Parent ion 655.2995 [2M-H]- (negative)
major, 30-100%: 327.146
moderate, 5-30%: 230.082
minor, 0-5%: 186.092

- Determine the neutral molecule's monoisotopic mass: 328.1535
- Molecular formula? C17H20N4O3
- Exercise: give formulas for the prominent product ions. 327.146 C17H19N4O3-, 230.082 C13H12NO3-
- Proposed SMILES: CCn1nncc1C(=O)NCC1CCCc2ccc(C(=O)O)cc21
- Instrument: Bruker timsTOF Pro 2
- Collision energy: 40 eV
- Collision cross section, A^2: 257.3
